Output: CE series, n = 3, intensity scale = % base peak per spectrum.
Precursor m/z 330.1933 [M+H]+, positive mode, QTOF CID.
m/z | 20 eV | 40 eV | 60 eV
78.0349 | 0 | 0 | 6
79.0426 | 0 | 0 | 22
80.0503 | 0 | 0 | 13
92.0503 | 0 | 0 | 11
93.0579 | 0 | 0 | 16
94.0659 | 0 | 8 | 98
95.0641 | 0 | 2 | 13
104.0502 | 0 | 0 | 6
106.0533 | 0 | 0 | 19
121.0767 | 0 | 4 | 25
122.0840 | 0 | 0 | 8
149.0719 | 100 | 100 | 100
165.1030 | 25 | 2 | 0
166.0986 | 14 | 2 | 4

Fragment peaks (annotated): 166.0986 C8H12N3O+; 165.1030 C9H13N2O+; 149.0719 C8H9N2O+; 121.0767 C7H9N2+; 106.0533 C6H6N2+; 93.0579 C6H7N+; 92.0503 C6H6N+; 80.0503 C5H6N+
Based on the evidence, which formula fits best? C17H23N5O2
Structure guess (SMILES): CN(C)c1ccc(C(=O)NC2CCCOC2c2cnn(C)c2)cn1
